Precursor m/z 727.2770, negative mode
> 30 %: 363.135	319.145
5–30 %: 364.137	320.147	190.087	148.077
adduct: [2M-H]-
neutral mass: 364.1423
formula: C21H20N2O4
rdbe: 13
smiles: CC(=O)N1C=Cc2ccccc2C1CC(=O)NC(C(=O)O)c1ccccc1
instrument: Bruker timsTOF Pro 2
collision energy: 20 eV
ccs: 264.8
